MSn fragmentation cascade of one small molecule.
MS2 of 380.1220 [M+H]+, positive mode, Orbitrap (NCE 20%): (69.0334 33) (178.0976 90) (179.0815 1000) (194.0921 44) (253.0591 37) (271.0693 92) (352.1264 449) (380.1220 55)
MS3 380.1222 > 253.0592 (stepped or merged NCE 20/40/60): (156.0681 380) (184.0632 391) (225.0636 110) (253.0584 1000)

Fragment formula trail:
C18H17F3N3O3+ -(C6H9NO2)-> C12H8F3N2O+
Formula	C18H16F3N3O3
Smiles	O=C1NCCN(C(=O)c2cc(C3CC3)on2)C1c1ccc(C(F)(F)F)cc1
